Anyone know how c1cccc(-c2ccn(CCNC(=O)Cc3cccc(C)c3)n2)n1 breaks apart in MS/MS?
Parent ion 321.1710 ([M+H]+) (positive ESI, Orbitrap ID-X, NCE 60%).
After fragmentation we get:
  [176.1066:31]
  [146.0709:26]
  [132.0797:8]
  [105.0695:100]
  [44.0493:19]
